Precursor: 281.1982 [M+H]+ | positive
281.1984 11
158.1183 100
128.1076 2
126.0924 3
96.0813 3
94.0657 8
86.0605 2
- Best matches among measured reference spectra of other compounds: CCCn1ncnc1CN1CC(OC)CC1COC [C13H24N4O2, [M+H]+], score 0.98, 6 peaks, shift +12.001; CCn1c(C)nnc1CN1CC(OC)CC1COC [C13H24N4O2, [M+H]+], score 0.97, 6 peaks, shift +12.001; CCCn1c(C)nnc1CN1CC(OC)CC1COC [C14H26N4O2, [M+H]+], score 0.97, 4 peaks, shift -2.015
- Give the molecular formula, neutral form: C14H24N4O2
- What's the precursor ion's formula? C14H25N4O2+
- Determine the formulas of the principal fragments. 158.1183 C8H16NO2+, 96.0813 C6H10N+, 94.0657 C6H8N+
- Predicted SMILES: COCC1CC(OC)CN1Cc1nnc(C)n1C1CC1
- Compound: 4-cyclopropyl-3-{[(2S,4S)-4-methoxy-2-(methoxymethyl)pyrrolidin-1-yl]methyl}-5-methyl-4H-1,2,4-triazole
- MS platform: Bruker timsTOF Pro 2
- Which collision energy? stepped 20/40/60 eV
- CCS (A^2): 164.1
